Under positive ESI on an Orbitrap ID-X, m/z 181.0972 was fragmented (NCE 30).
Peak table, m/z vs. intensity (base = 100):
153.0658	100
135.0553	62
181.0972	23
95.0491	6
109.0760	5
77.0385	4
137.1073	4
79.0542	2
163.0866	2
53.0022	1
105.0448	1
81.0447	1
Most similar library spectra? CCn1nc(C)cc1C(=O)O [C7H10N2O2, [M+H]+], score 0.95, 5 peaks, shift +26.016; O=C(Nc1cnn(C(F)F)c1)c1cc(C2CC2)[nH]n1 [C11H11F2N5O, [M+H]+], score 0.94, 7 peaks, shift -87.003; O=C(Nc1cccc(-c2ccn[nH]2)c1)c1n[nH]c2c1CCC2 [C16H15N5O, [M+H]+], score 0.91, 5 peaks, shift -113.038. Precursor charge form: [M+H]+. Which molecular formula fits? C9H12N2O2. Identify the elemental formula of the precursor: C9H13N2O2+. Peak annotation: 153.0658 C7H9N2O2+; 137.1073 C8H13N2+; 135.0553 C7H7N2O+; 109.0760 C6H9N2+. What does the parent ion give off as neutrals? C2H4 (ethylene) to 153.0658; CO2 (carbon dioxide) to 137.1073. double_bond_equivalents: 5. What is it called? 3-cyclopropyl-1-ethyl-1H-pyrazole-5-carboxylic acid. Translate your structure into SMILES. CCn1nc(C2CC2)cc1C(=O)O.
